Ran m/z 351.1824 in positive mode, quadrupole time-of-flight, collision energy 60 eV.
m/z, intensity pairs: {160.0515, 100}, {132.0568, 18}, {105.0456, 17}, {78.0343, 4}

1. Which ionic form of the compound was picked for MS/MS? [M+H]+
2. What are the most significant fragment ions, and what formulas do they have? 160.0515 C8H6N3O+, 132.0568 C7H6N3+, 78.0343 C5H4N+
3. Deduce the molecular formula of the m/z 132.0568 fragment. C7H6N3+
4. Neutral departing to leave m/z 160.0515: C12H17NO
5. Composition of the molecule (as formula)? C20H22N4O2
6. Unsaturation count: 12
7. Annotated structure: Cc1ccn2ncc(C(=O)N3CCC(c4ccccc4)C(CO)C3)c2n1
8. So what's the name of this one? rac-[(3R,4R)-1-{5-methylpyrazolo[1,5-a]pyrimidine-3-carbonyl}-4-phenylpiperidin-3-yl]methanol
